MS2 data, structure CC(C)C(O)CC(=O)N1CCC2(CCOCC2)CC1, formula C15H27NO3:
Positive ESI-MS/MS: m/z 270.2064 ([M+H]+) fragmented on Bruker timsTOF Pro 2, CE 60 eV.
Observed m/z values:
strong (>30%): 79.0549 [C6H7+] 77.0388 [C6H5+] 91.0548 [C7H7+] 81.0705 [C6H9+] 93.0710 [C7H9+] 95.0864 [C7H11+] 67.0544 [C5H7+] 110.0971 [C7H12N+]
medium (5-30%): 140.1077 [C8H14NO+] 105.0705 [C8H9+] 156.1381 [C9H18NO+] 82.0652 [C5H8N+] 96.0820 [C6H10N+] 94.0662 [C6H8N+] 83.0495 [C5H7O+] 65.0393 [C5H5+]
CCS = 166.9
